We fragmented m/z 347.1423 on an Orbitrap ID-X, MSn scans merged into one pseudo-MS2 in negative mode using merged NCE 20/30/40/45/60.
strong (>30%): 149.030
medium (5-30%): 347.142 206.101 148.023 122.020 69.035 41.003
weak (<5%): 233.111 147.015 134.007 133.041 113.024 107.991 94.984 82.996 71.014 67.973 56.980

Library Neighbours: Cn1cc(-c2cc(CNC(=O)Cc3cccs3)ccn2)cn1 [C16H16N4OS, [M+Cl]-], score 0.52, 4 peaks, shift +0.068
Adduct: [M-H]-
Neutral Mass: 348.1508
Candidate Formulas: C18H27ClF2S (+1.6 ppm), C18H21FN2O4 (+3.0 ppm), C18H24N2O3S (-3.4 ppm), C12H23F3N2O6 (-3.6 ppm), C16H18F2N6O (-4.1 ppm); 35 CHNOPSFCl formulas within 5 ppm
Formula: C18H24N2O3S
Smiles: CC(C)(C)C1CCc2c(sc(NC(=O)CCCC(=O)O)c2C#N)C1
